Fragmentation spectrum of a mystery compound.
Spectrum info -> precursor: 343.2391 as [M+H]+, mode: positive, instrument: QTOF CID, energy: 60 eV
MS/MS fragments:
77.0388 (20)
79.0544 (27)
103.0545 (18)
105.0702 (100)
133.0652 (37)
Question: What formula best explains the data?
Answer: C21H30N2O2
Question: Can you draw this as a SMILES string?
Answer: Cc1ccc(C(=O)N2CCC(NC(=O)C3CCCCC3)CC2)c(C)c1
